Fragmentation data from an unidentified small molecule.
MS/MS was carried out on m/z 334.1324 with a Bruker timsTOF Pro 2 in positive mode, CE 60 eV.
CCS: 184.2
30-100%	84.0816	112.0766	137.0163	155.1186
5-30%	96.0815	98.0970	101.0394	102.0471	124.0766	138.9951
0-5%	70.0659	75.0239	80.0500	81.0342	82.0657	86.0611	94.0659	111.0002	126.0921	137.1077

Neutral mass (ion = [M+H]+): 334.1324 - 1.0073 = 333.1251 Da.
Taking C17H20ClN3O2 from the 59 candidates at 10 ppm (+2.2 ppm error, RDBE 9).
Product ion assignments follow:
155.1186 C8H15N2O+, loss of C9H6ClNO
124.0766 C7H10NO+, loss of C10H11ClN2O
112.0766 C6H10NO+, loss of C11H11ClN2O
111.0002 C6H4Cl+, loss of C11H17N3O2
98.0970 C6H12N+, loss of C11H9ClN2O2
96.0815 C6H10N+, loss of C11H11ClN2O2
94.0659 C6H8N+, loss of C11H13ClN2O2
84.0816 C5H10N+, loss of C12H11ClN2O2; tetrahydropyridinium (piperidine type)
81.0342 C5H5O+, loss of C12H16ClN3O
What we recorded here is 1-{[5-(3-chlorophenyl)-1,3-oxazol-2-yl]methyl}-N-methylpiperidine-3-carboxamide, with formula C17H20ClN3O2 and SMILES CNC(=O)C1CCCN(Cc2ncc(-c3cccc(Cl)c3)o2)C1.
